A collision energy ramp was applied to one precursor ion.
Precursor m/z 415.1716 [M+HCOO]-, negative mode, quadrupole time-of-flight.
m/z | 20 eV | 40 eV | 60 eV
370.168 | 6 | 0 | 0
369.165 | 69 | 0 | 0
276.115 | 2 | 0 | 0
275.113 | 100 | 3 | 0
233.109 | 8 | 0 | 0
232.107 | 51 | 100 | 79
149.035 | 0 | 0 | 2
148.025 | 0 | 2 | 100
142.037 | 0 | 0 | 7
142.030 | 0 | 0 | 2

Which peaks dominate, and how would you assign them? 369.165 C16H20F3N6O-, 275.113 C11H14F3N4O-, 232.107 C10H13F3N3-
Which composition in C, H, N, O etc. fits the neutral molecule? C16H21F3N6O
Deduced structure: Cc1n[nH]cc1CNC(=O)N(C)CC1CCc2nc(C(F)(F)F)cn2C1
